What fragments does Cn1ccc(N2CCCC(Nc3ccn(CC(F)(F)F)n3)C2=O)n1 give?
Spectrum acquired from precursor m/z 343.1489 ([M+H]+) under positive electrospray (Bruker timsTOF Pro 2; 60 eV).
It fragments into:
# big peaks
150.1033, 108.0561
# mid-size peaks
176.0439, 148.0878, 135.0792, 134.0720, 120.0570, 160.0868, 81.0450, 110.0717
# small peaks
106.0402, 218.0898, 109.0761, 119.0609, 80.0497, 96.0557, 107.0604, 202.0588, 122.0722, 123.0922
CCS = 173.0
